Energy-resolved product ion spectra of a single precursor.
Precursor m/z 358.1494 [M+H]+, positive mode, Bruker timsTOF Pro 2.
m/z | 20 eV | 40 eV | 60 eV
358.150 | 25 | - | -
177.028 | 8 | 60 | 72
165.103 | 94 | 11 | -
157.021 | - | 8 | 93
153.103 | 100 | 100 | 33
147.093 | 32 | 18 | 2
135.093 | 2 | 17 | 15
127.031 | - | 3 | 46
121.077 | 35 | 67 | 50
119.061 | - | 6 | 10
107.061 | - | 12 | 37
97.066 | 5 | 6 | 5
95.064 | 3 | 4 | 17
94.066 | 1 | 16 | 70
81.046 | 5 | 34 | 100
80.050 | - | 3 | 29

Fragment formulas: 177.028 C6H4F3N2O+. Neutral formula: C15H18F3N5O2. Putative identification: N-{[(2R,3S)-2-(1H-pyrazol-4-yl)oxan-3-yl]methyl}-1-(2,2,2-trifluoroethyl)-1H-pyrazole-5-carboxamide. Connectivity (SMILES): O=C(NCC1CCCOC1c1cn[nH]c1)c1ccnn1CC(F)(F)F.
